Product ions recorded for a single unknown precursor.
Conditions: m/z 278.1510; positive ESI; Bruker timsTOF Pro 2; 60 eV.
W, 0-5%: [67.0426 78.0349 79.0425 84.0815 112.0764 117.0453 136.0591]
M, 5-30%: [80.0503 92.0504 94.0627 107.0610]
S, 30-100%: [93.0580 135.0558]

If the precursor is [M+H]+, then M = 278.1510 - 1.0073 = 277.1437 Da.
10 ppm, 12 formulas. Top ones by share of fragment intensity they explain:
C12H24NO4P -2.1 ppm, 92%
C14H19N3O3 +3.9 ppm, 99%
C12H16FN7 -5.0 ppm, 95%
The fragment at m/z 112.0764 argues against C12H16FN7, since only C14H19N3O3 gives a fit, namely C6H10NO+.
Top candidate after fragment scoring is C14H19N3O3 at +3.9 ppm with RDBE 7.
Consistent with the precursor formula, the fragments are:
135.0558 C7H7N2O+, loss of C7H13NO2
107.0610 C6H7N2+, loss of C8H13NO3
93.0580 C6H7N+, loss of C8H13N2O3
92.0504 C6H6N+, loss of C8H14N2O3
84.0815 C5H10N+, loss of C9H10N2O3; tetrahydropyridinium (piperidine type)
80.0503 C5H6N+, loss of C9H14N2O3
Substructure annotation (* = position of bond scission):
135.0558 *C(=O)NCc1ccncc1
107.0610 *NCc1ccncc1
93.0580 *Cc1ccncc1
92.0504 *Cc1ccncc1
It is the C14H19N3O3 compound drawn as COC(=O)C1CCN(C(=O)NCc2ccncc2)CC1.
